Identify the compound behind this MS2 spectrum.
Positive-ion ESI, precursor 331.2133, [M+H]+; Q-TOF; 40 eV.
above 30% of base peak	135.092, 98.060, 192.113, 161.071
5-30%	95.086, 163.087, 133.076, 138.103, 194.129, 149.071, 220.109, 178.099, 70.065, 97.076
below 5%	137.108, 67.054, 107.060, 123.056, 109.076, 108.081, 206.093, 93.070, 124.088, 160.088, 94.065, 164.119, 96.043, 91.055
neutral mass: 330.2056
formula: C18H26N4O2
groups: amide, lactam, pyrazole
smiles: Cc1c(C2C(C(=O)NCC3=CCCCC3)CC(=O)N2C)cnn1C
